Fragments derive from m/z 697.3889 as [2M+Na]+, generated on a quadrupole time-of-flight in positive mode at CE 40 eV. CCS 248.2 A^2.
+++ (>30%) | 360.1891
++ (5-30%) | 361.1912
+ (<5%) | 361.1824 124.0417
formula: C17H27N3O4
fragments: 360.1891 C17H27N3NaO4+
smiles: Cc1nn(C)c(C)c1OCC(=O)N1CCOCC1C1CCCC1O
name: 1-[3-(2-hydroxycyclopentyl)morpholin-4-yl]-2-[(1,3,5-trimethyl-1H-pyrazol-4-yl)oxy]ethan-1-one
